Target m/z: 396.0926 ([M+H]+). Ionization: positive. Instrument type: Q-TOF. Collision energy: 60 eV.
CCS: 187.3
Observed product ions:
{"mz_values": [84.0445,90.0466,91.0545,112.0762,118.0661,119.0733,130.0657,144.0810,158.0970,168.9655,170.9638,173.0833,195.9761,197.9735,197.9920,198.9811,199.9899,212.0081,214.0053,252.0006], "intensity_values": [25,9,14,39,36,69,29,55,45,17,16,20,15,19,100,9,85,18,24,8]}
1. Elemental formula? C17H22BrN3O3
2. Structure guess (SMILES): CCN(CC(=O)NC)C(=O)C1CC(=O)N(c2ccc(Br)c(C)c2)C1
3. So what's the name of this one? 2-{1-[1-(4-bromo-3-methylphenyl)-5-oxopyrrolidin-3-yl]-N-ethylformamido}-N-methylacetamide
